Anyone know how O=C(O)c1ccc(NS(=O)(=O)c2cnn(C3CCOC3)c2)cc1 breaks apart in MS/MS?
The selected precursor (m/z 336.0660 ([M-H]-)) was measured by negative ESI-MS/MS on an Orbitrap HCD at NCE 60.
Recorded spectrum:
BEGIN PEAKS
	65.0141 = 19
	66.0345 = 4
	67.0297 = 35
	90.0345 = 34
	91.0424 = 50
	92.0502 = 17
	93.0454 = 4
	107.0611 = 11
	108.0326 = 11
	114.0556 = 3
	120.0451 = 3
	129.9839 = 8
	130.0533 = 16
	134.0244 = 20
	135.0322 = 100
	136.0400 = 3
	137.0716 = 44
	174.0431 = 5
	209.9863 = 6
	236.9973 = 7
END PEAKS
